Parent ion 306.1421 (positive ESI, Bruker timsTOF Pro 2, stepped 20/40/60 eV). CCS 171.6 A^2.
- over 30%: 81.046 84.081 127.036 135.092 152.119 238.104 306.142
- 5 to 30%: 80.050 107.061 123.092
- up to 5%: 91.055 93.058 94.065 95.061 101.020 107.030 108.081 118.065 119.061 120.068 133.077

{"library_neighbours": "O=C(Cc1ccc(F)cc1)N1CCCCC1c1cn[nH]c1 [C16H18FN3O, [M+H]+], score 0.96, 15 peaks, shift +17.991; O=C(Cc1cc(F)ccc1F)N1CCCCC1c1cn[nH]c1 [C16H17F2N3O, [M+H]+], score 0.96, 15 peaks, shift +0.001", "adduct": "[M+H]+", "neutral_mass": "305.1340", "formula": "C16H17F2N3O", "fragments": "238.104 C13H14F2NO+; 127.036 C7H5F2+; 84.081 C5H10N+", "diagnostic_ions": "84.081 = tetrahydropyridinium (piperidine type)", "groups": "amide; benzene ring; piperidine; pyrazole; aryl fluoride", "smiles": "O=C(Cc1ccc(F)c(F)c1)N1CCCCC1c1cn[nH]c1"}
